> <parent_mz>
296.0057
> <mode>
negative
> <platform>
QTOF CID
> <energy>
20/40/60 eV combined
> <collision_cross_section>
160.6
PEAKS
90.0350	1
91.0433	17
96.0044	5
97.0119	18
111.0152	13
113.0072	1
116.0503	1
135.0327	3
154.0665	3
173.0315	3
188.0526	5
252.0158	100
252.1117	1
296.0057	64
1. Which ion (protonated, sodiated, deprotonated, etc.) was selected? [M-H]-
2. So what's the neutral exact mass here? 297.0129
3. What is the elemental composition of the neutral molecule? C12H11NO4S2
4. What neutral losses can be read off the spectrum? CO2 (carbon dioxide) to 252.0158
5. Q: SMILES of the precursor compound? Cc1ccc(S(=O)(=O)Nc2ccccc2C(=O)O)s1
